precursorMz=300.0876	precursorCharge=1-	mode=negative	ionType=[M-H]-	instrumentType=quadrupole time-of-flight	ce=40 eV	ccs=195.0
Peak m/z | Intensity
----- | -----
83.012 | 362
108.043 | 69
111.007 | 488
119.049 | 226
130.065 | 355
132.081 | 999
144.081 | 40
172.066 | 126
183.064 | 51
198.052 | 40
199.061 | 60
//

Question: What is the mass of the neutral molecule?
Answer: 301.0950
Question: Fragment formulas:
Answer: 132.081 C9H10N-; 111.007 C5H3O3-; 83.012 C4H3O2-
Question: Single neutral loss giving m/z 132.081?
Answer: C7H4O5
Question: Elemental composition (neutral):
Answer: C16H15NO5
Question: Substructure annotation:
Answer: carboxylic acid; amide; benzene ring; morpholine; furan
Question: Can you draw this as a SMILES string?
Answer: O=C(O)c1coc(C(=O)N2CCOCC2c2ccccc2)c1
Question: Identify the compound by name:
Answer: 5-(3-phenylmorpholine-4-carbonyl)furan-3-carboxylic acid
